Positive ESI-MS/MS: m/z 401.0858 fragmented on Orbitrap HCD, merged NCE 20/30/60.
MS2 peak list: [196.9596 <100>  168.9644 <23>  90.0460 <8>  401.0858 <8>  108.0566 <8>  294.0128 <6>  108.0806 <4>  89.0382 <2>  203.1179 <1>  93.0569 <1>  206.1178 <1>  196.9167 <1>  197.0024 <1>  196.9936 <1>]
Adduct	[M+H]+
Formula	C20H21BrN2O2
Smiles	C(=O)(c1cc(C)ccc1Br)N1CCC(C(=O)N(C)c2ccccc2)C1
